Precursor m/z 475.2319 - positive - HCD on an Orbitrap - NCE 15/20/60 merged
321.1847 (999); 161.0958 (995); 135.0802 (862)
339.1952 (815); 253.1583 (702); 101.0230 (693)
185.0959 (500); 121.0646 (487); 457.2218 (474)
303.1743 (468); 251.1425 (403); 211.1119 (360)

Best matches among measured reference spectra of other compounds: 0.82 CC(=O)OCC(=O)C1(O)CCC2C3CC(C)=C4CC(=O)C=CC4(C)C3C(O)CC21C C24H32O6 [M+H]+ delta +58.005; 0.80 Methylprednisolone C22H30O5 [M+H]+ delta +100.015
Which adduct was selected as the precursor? [M+H]+
Formula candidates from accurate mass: C18H29F3N10S (-0.7 ppm), C19H37ClF2N4O3S (+0.7 ppm), C26H34O8 (-1.6 ppm), C22H39ClN4OS2 (-1.6 ppm); 96 CHNOPSFCl formulas within 5 ppm
What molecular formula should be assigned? C26H34O8
Which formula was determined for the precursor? C26H35O8+
Which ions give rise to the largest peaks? 321.1847 C22H25O2+, 161.0958 C11H13O+, 135.0802 C9H11O+
SMILES: CC1CC2C(C(O)CC3(C)C2CCC3(O)C(=O)COC(=O)CCC(=O)O)C2(C)C=CC(=O)C=C12
Which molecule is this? Methylprednisolone hemisuccinate
